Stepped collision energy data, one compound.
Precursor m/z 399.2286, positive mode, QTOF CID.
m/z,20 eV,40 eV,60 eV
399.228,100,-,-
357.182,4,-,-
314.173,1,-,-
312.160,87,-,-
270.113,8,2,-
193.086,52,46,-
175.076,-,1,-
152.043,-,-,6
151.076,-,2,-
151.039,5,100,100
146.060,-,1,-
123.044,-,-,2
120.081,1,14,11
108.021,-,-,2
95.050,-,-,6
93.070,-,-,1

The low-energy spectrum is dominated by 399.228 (C23H31N2O4+), the high-energy spectrum by 151.039 (C8H7O3+).
Q: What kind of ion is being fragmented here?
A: [M+H]+
Q: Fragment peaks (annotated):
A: 312.160 C19H22NO3+; 193.086 C11H13O3+; 151.039 C8H7O3+; 120.081 C8H10N+
Q: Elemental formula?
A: C23H30N2O4
Q: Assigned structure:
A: COc1ccc(C(=O)Nc2cc(CN3CCOCC3)ccc2C)c(OC(C)C)c1
